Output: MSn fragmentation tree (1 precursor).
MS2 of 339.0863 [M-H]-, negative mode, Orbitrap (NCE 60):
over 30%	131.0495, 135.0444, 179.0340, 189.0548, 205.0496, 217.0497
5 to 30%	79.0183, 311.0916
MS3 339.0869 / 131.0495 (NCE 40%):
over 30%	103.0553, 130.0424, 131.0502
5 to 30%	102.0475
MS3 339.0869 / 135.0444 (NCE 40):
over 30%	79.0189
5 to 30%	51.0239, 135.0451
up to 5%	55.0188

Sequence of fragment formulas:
C19H15O6-, minus C11H8O4 gives C8H7O2-
formula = C19H16O6
np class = Polyketides > Chromanes
name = Methylophiopogonone A
smiles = Cc1c(O)c(C)c2occ(Cc3ccc4c(c3)OCO4)c(=O)c2c1O
main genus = Ophiopogon
